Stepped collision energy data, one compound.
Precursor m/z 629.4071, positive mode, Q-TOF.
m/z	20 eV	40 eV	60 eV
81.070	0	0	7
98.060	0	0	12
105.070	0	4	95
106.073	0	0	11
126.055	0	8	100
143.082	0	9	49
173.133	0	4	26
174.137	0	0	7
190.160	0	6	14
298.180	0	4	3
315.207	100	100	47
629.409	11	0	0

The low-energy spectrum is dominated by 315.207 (C19H27N2O2+), the high-energy spectrum by 126.055 (C6H8NO2+).
1. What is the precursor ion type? [2M+H]+
2. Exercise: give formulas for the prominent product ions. 315.207 C19H27N2O2+, 190.160 C13H20N+, 173.133 C13H17+, 143.082 C6H11N2O2+, 126.055 C6H8NO2+, 105.070 C8H9+, 98.060 C5H8NO+
3. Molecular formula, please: C19H26N2O2
4. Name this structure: N-{[1-(3-methylphenyl)cyclopentyl]methyl}-2-oxopiperidine-4-carboxamide
5. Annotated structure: Cc1cccc(C2(CNC(=O)C3CCNC(=O)C3)CCCC2)c1
